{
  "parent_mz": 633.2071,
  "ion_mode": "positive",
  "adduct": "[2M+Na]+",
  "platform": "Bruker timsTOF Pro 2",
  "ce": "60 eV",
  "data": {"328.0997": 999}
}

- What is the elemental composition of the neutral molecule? C16H19NO3S
